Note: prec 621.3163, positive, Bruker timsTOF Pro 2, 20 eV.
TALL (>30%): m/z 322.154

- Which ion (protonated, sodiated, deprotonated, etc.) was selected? [2M+Na]+
- Which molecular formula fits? C17H21N3O2
